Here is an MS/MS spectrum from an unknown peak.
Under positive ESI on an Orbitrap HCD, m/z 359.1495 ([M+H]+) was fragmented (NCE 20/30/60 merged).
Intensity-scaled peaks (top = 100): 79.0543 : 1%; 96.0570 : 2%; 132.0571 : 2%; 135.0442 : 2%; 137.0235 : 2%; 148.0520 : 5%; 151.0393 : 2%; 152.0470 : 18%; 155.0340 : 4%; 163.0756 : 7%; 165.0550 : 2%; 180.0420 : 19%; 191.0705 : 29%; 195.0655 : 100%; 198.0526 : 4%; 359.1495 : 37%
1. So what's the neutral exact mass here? 358.1416
2. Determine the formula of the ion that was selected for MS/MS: C20H23O6+
3. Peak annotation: 195.0655 C10H11O4+, 191.0705 C11H11O3+, 180.0420 C9H8O4+, 163.0756 C10H11O2+, 152.0470 C8H8O3+
4. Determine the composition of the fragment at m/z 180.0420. C9H8O4+
5. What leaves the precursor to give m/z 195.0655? C10H12O2
6. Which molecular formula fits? C20H22O6
7. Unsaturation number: 10
8. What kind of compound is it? Phenylpropanoids and polyketides / Linear 1,3-diarylpropanoids
9. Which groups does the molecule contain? ketone; methoxy; benzene ring
10. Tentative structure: c1c(OC)cc(OC)c(C(=O)C=Cc2ccc(OC)c(OC)c2)c1OC
11. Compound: 3,4,2',4',6'-PENTAMETHOXYCHALCONE
